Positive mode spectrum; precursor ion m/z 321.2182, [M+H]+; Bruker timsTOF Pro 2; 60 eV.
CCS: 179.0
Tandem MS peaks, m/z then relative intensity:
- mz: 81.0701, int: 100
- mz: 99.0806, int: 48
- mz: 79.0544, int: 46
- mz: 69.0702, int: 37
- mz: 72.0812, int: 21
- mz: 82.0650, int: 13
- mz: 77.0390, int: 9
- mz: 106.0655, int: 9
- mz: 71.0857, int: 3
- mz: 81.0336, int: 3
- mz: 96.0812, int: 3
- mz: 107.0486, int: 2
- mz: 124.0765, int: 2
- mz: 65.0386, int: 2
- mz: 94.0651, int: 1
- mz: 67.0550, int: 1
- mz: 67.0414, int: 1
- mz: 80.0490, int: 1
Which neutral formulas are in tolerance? C15H29FN2O4 (-0.7 ppm), C17H33ClO3 (-2.8 ppm), C18H28N2O3 (+2.9 ppm), C12H29N6O2P (+6.1 ppm); 15 CHNOPSFCl formulas within 10 ppm
Best-fit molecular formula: C18H28N2O3
What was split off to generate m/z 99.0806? C12H18N2O2
Functional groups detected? amide, tertiary amine, pyrrolidine, furan
Assigned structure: Cc1ccc(C(CNC(=O)C2(C)CCOCC2)N2CCCC2)o1
Can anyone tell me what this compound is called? 4-methyl-N-[2-(5-methylfuran-2-yl)-2-(pyrrolidin-1-yl)ethyl]oxane-4-carboxamide
